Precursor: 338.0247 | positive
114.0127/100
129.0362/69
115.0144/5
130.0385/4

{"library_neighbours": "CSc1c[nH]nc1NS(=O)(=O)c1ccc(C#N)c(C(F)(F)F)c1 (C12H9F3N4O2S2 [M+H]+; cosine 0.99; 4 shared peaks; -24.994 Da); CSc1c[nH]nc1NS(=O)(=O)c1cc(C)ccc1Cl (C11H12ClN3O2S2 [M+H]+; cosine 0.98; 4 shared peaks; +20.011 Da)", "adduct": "[M+H]+", "candidate_formulas": "C13H14ClF2NOS2 (+0.2 ppm), C10H13Cl2N5O2S (+2.1 ppm), C11H10F3N3O2S2 (+2.3 ppm), C19H3F4NO (+7.0 ppm); 100 CHNOPSFCl formulas within 10 ppm", "formula": "C11H10F3N3O2S2", "groups": "sulfonamide; thioether; benzene ring; pyrazole; trifluoromethyl", "smiles": "CSc1c[nH]nc1NS(=O)(=O)c1ccc(C(F)(F)F)cc1", "instrument": "Bruker timsTOF Pro 2", "collision_energy": "40 eV", "ccs": "170.1"}
